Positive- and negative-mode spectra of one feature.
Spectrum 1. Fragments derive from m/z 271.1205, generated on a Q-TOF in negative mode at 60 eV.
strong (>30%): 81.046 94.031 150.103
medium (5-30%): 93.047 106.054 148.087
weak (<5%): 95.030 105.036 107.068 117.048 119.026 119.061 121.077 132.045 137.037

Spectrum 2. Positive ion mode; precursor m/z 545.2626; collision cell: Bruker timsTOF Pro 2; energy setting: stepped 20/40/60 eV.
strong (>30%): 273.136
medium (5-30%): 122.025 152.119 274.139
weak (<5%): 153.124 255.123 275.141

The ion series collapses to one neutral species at 272.1278 from 271.1205 as [M-H]-; 272.1277 from 545.2626 as [2M+H]+.
Deduce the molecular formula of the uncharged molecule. C14H16N4O2. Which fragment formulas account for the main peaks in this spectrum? from the [2M+H]+ precursor, 273.136 C14H17N4O2+; 152.119 C8H14N3+; 122.025 C6H4NO2+. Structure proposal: O=C(c1ccc[nH]c1=O)N1CCCC(c2ccn[nH]2)C1.
